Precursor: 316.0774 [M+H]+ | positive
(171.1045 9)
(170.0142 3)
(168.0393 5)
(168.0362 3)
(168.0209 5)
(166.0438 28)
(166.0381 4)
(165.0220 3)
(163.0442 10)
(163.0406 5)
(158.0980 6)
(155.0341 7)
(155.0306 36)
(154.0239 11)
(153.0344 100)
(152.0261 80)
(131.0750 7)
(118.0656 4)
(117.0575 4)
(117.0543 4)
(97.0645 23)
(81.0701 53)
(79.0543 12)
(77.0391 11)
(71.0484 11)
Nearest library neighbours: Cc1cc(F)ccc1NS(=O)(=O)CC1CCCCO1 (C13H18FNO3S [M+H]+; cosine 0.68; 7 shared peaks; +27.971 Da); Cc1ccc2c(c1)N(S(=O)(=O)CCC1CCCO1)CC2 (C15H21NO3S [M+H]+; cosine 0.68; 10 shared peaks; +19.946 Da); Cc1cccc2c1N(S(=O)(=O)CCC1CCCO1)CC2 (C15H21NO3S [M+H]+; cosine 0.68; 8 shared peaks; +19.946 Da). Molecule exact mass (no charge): 315.0696. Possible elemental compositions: C11H12F2N5O2P (+1.4 ppm), C14H18ClNO3S (+1.7 ppm), C11H17Cl2F2N3O (-4.9 ppm); 63 CHNOPSFCl formulas within 10 ppm. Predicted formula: C14H18ClNO3S. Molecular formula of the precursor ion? C14H19ClNO3S+. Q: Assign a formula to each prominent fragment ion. 152.0261 C8H7ClN+; 97.0645 C6H9O+; 81.0701 C6H9+. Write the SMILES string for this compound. O=S(=O)(CCC1CCCO1)N1CCc2c(Cl)cccc21. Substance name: 4-chloro-1-[2-(oxolan-2-yl)ethanesulfonyl]-2,3-dihydro-1H-indole. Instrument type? Bruker timsTOF Pro 2. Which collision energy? 40 eV. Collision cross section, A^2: 164.9.
